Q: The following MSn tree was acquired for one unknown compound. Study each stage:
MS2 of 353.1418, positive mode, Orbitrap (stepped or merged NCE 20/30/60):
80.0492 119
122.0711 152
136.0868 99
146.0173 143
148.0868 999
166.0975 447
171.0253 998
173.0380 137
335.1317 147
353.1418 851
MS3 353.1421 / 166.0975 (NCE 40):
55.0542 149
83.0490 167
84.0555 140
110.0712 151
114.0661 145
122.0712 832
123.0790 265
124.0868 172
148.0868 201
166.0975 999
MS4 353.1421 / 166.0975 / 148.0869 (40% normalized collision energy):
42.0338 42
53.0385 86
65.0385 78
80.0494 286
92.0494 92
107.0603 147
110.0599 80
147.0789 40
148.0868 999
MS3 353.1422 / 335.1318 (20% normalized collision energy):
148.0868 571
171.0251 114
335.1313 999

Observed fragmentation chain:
C16H19F2N4O3+, minus C8H7F2NO2 gives C8H12N3O+, minus H2O gives C8H10N3+
C16H19F2N4O3+, minus H2O gives C16H17F2N4O2+
{"adduct": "[M+H]+", "formula": "C16H18F2N4O3", "smiles": "COc1ccc(F)c(C(=O)NCC2CCC(c3n[nH]c(C)n3)O2)c1F"}
